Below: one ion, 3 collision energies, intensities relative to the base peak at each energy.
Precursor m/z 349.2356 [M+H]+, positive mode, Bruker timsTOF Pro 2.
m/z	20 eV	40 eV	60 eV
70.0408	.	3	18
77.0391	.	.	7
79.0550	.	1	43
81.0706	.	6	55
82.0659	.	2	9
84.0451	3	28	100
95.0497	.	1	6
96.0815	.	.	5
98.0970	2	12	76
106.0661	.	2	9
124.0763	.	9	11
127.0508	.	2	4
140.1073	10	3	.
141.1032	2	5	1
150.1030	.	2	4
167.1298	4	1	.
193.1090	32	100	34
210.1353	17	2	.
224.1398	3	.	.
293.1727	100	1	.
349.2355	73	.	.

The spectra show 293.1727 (C13H21N6O2+) as the strongest signal at low energy, with 84.0451 (C4H6NO+) taking its place at high energy.
formula	C17H28N6O2
smiles	CC(C)(C)N1CC(NC(=O)N2CCC(Cn3cncn3)CC2)CC1=O
